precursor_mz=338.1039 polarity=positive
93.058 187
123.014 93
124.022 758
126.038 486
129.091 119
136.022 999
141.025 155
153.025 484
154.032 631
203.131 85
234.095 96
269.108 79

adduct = [M+H]+
candidate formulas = C14H18F3NO3S (+2.0 ppm), C11H18Cl2FN7 (-5.5 ppm), C9H19N7O3S2 (-7.3 ppm); 78 CHNOPSFCl formulas within 10 ppm
formula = C14H18F3NO3S
fragments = 234.095 C13H16NOS+; 154.032 C7H8NOS+; 153.025 C7H7NOS+; 136.022 C7H6NS+; 129.091 C7H13O2+; 126.038 C6H8NS+; 124.022 C6H6NS+; 123.014 C6H5NS+
smiles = O=S(c1ccccc1NCC1(CO)CCOCC1)C(F)(F)F
instrument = Bruker timsTOF Pro 2
collision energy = 40 eV
ccs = 166.8
